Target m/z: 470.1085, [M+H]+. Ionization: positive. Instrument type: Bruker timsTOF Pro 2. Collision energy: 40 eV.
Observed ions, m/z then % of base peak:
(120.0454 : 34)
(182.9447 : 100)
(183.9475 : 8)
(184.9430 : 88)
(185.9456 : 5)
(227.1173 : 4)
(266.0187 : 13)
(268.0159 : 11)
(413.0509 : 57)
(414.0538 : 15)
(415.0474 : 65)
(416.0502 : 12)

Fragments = 413.0509 C20H18BrN2O3+, 266.0187 C12H13BrNO+, 182.9447 C7H4BrO+, 120.0454 C7H6NO+
Formula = C23H24BrN3O3
Groups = amide; benzene ring; piperidine; aryl bromide
Smiles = O=C(NC1CC1)c1cccc(NC(=O)C2CCN(C(=O)c3ccc(Br)cc3)CC2)c1
